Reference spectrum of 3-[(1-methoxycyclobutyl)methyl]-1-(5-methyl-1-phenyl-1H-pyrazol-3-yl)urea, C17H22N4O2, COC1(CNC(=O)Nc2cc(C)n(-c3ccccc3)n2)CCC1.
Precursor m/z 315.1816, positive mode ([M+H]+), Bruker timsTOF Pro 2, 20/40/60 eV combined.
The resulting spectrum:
67.054 7
77.039 3
84.081 29
104.050 3
116.107 3
117.058 11
130.066 11
131.063 10
132.076 8
133.077 7
142.053 3
145.076 2
157.076 6
158.069 3
160.051 3
174.103 14
200.082 100
283.156 63
315.182 19
CCS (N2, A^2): 179.8
